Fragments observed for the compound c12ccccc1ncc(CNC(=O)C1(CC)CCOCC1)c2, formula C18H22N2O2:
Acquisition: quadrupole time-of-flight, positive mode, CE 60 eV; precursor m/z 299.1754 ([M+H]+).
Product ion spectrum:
89.0394 4
91.0547 2
95.0863 3
115.0550 100
128.0501 3
129.0581 11
130.0658 32
132.0817 2
140.0501 10
142.0661 64
143.0737 59
156.0688 6
157.0766 56
159.0925 4
185.0717 9
225.1035 4
239.1183 3
CCS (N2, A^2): 173.8
